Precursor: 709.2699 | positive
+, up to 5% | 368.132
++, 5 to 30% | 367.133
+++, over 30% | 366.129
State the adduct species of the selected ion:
[2M+Na]+
Enter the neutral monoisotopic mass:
343.1395
Formula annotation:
C17H20F3NO3
State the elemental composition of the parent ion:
C34H40F6N2NaO6+
MS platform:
Bruker timsTOF Pro 2
Which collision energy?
20 eV
CCS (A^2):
249.6
